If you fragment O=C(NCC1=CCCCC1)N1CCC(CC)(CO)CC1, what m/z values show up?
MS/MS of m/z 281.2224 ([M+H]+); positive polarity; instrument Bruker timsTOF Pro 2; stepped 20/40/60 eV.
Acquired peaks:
281.2228, 100 C16H29N2O2+ / 170.1181, 62 C9H16NO2+ / 144.1387, 69 C8H18NO+ / 126.1281, 26 C8H16N+ / 114.0555, 6 / 109.1016, 7 C8H13+ / 95.0861, 11 C7H11+ / 84.0813, 11 C5H10N+
